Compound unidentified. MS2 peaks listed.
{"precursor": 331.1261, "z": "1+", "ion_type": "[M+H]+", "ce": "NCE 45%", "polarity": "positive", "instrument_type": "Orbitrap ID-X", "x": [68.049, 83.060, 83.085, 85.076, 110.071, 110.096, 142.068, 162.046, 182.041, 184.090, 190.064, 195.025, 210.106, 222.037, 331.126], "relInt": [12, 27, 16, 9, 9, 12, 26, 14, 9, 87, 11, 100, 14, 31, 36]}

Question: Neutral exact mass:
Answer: 330.1184
Question: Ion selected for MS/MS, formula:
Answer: C13H23N4O2S2+
Question: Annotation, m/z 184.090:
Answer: C8H14N3S+
Question: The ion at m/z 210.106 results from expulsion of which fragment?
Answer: C3H7NO2S
Question: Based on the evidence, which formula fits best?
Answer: C13H22N4O2S2
Question: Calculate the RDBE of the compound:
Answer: 5
Question: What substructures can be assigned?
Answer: aniline nitrogen, sulfonamide, piperazine
Question: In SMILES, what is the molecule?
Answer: CS(=O)(=O)N1CCN(c2nc(C3CCCCC3)ns2)CC1
